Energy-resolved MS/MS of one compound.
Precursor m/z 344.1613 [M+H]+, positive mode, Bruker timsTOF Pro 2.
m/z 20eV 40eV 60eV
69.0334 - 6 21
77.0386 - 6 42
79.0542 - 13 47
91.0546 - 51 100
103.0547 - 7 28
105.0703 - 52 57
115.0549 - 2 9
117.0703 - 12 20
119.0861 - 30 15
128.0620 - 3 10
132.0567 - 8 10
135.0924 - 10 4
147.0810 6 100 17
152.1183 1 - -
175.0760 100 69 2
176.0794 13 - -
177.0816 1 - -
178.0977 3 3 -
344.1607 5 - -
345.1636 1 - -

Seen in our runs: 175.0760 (C11H11O2+) tops the low-energy scan, 91.0546 (C7H7+) tops the high-energy scan.
Question: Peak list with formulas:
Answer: 175.0760 C11H11O2+; 147.0810 C10H11O+; 128.0620 C10H8+; 119.0861 C9H11+; 117.0703 C9H9+; 105.0703 C8H9+; 103.0547 C8H7+; 91.0546 C7H7+
Question: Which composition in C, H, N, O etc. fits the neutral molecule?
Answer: C18H21N3O4
Question: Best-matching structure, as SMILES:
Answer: Cc1nnc(C2CN(C(=O)c3cc(C4CC4)oc3C3CC3)CCO2)o1
